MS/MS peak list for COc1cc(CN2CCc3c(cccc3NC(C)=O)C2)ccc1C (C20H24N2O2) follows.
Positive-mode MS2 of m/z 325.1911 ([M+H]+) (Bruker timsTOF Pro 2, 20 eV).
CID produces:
+++ [over 30%] | 135.081 [C9H11O+] 325.192 [C20H25N2O2+]
++ [5 to 30%] | 189.103 [C11H13N2O+] 191.119 [C11H15N2O+]
Collision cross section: 182.3
